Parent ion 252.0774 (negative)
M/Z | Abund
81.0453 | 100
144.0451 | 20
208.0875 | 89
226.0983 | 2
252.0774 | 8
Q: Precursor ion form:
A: [M-H]-
Q: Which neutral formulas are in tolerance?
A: C14H11N3O2 (-1.8 ppm), C7H8FN9O (+4.3 ppm), C7H11N9S (-4.5 ppm); 7 CHNOPSFCl formulas within 5 ppm
Q: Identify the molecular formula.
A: C14H11N3O2
Q: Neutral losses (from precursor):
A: CO2 (carbon dioxide) to 208.0875
Q: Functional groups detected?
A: carboxylic acid; benzene ring; pyridine; imidazole
Q: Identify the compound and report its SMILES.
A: Cc1nccn1-c1cc(C(=O)O)c2ccccc2n1
Q: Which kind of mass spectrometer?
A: Orbitrap ID-X
Q: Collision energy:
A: NCE 15/20/60 merged
